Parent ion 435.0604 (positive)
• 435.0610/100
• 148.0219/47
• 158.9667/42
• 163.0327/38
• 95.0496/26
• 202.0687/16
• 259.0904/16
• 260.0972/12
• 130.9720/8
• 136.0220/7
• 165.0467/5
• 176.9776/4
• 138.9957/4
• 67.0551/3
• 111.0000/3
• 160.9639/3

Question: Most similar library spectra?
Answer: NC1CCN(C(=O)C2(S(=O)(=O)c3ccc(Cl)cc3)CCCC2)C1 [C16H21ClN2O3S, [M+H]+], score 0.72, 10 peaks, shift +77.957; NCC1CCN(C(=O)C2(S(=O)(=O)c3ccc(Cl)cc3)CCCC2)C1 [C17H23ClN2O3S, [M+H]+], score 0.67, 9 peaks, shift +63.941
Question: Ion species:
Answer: [M+H]+
Question: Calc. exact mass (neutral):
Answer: 434.0526
Question: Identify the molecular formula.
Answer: C20H19ClN2O3S2
Question: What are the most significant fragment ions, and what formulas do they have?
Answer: 259.0904 C14H15N2OS+; 163.0327 C8H7N2S+; 158.9667 C6H4ClOS+; 148.0219 C8H6NS+; 95.0496 C6H7O+
Question: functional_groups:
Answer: amide, sulfone, benzene ring, thiazole, aryl chloride
Question: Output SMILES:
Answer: O=C(NCc1nc2ccccc2s1)C1(S(=O)(=O)c2ccc(Cl)cc2)CCCC1
Question: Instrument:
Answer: Bruker timsTOF Pro 2
Question: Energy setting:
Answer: stepped 20/40/60 eV
Question: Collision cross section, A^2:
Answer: 196.5
